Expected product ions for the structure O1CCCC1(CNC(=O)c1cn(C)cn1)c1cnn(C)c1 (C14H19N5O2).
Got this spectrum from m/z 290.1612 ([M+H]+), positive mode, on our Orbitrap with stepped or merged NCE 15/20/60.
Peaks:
peaks = {42.0340: (4, "C2H4N+"), 83.0605: (8, "C4H7N2+"), 95.0606: (63, "C5H7N2+"), 109.0400: (24, "C5H5N2O+"), 109.0764: (13, "C6H9N2+"), 126.0660: (77, "C5H8N3O+"), 127.0505: 100, 137.0715: (14, "C7H9N2O+"), 165.1021: (85, "C9H13N2O+"), 190.0974: (6, "C10H12N3O+"), 208.1081: (94, "C10H14N3O2+"), 290.1614: (17, "C14H20N5O2+")}
